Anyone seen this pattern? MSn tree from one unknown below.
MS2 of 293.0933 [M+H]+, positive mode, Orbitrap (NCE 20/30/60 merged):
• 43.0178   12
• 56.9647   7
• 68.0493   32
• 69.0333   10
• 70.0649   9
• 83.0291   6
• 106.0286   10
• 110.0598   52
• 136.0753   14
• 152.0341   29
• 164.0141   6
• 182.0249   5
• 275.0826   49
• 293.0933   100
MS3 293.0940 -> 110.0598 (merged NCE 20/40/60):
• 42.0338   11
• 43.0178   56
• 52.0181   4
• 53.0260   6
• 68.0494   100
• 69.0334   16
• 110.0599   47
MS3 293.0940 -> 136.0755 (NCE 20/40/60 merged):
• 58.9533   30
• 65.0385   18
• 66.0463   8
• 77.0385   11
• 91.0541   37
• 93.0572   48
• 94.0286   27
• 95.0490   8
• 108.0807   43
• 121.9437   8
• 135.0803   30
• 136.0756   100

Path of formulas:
C14H14FN2O4+ -(C8H6FNO3)-> C6H8NO+
C14H14FN2O4+ -(C6H4FNO3)-> C8H10NO+
What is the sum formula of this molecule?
C14H13FN2O4
Structure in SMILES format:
Cc1noc(C)c1CC(=O)Nc1ccc(F)c(C(=O)O)c1
